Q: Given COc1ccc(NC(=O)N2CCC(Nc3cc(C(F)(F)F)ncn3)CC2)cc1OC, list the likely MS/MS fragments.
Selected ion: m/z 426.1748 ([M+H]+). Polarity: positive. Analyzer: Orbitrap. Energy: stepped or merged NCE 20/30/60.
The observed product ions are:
55.0539  7
56.0492  12
67.0539  14
84.0804  30
110.0597  3
164.0429  24
180.0651  4
190.0222  20
202.0586  12
207.0917  4
208.0950  4
230.0904  3
245.0643  6
247.1165  7
273.0960  100
426.1754  22
